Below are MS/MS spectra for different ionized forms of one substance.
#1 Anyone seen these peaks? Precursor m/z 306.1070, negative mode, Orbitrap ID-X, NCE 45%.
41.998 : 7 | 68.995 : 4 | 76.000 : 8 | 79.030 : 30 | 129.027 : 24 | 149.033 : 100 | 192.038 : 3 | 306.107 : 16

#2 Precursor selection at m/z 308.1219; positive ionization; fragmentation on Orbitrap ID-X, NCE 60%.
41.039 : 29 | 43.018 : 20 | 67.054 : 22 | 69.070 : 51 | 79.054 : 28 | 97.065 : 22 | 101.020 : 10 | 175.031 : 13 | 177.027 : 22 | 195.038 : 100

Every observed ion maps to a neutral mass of 307.1143 from 306.1070 as [M-H]-, 307.1146 from 308.1219 as [M+H]+.
- Empirical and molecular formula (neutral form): C12H16F3N3O3
- Fragmentation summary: from the [M+H]+ precursor, 97.065 C6H9O+; 79.054 C6H7+; 69.070 C5H9+; 67.054 C5H7+; 41.039 C3H5+
- Propose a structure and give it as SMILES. Cc1c(C(=O)NC2(CCO)CCOC2)n[nH]c1C(F)(F)F
